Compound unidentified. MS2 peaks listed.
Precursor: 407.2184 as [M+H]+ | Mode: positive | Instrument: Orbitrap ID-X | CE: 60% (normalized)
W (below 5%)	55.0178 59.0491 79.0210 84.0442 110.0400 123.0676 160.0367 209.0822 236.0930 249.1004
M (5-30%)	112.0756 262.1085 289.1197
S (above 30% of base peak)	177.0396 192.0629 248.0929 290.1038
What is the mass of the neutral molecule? 406.2117. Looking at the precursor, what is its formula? C22H27N6O2+. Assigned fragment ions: 290.1038 C16H12N5O+, 248.0929 C14H10N5+, 112.0756 C6H10NO+. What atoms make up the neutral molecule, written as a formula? C22H26N6O2. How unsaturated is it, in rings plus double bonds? 13. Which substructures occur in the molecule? amide; benzene ring; pyrazole. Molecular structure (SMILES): CC(C)OCCCNC(=O)CCc1nnc2c3cc(-c4ccccc4)nn3ccn12.
